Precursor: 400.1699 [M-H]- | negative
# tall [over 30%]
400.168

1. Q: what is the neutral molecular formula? C21H27N3O3S
2. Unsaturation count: 10
3. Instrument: Orbitrap ID-X
4. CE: NCE 20%
